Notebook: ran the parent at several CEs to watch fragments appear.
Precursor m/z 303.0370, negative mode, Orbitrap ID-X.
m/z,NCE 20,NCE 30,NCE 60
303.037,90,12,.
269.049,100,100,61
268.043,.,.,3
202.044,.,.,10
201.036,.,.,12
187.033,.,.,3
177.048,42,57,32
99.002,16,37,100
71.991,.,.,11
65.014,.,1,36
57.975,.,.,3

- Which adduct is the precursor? [M-H]-
- Exercise: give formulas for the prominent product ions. 201.036 C10H7N3S-; 177.048 C9H9N2S-; 99.002 C3H3N2S-
- Empirical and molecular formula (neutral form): C13H12N4OS2
- Connectivity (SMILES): Cc1cc(C)c2c(N)c(C(=O)Nc3nccs3)sc2n1
